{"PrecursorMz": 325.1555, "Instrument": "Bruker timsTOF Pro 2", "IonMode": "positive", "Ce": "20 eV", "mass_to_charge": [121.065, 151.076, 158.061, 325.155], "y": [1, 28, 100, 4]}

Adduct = [M+H]+
Neutral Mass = 324.1474
Candidate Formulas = C19H20N2O3 (+2.6 ppm), C15H24F3O2P (+5.0 ppm), C14H26F2N2S2 (-7.2 ppm); 43 CHNOPSFCl formulas within 10 ppm
Formula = C19H20N2O3
Fragments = 158.061 C10H8NO+; 151.076 C9H11O2+
Smiles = COc1ccc(OC)c(CNC(=O)c2cn(C)c3ccccc23)c1
